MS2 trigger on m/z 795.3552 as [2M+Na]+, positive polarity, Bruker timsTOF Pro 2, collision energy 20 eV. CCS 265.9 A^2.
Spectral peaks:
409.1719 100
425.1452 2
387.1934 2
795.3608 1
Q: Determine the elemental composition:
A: C19H25F3N2O3
Q: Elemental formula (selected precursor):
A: C38H50F6N4NaO6+
